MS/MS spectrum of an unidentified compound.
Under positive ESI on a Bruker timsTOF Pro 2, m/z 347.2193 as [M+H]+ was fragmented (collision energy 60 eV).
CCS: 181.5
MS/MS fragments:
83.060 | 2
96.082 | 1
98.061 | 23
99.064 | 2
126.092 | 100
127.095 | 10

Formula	C17H26N6O2
Smiles	CCN1CCOC(CNC(=O)Cc2cc(C)[nH]n2)C1c1nccn1C
